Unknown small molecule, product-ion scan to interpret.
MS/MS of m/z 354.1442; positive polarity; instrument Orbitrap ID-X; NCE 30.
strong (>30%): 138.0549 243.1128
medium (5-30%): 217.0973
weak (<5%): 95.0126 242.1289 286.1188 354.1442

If [M+H]+ is correct, the neutral compound is 354.1442 - 1.0073 = 353.1369 Da.
33 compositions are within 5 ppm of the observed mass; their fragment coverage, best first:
C11H23N5O6S +0.1 ppm, 100%
C14H20ClN7O2 +0.6 ppm, 100%
C13H20N7O3P +1.1 ppm, 100%
C19H19N3O4 -1.8 ppm, 100%
Parsimony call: C19H19N3O4 (-1.8 ppm, RDBE 12) beats C11H23N5O6S, which covers the fragments equally but needs more heteroatom kinds.
Going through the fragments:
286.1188 C15H16N3O3+, loss of C4H4O
243.1128 C14H15N2O2+, loss of C5H5NO2
217.0973 C12H13N2O2+, loss of C7H7NO2
138.0549 C7H8NO2+, loss of C12H12N2O2
95.0126 C5H3O2+, loss of C14H17N3O2
Result: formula C19H19N3O4, SMILES CCOc1ccc(-c2ccc(=O)n(CCNC(=O)c3ccco3)n2)cc1
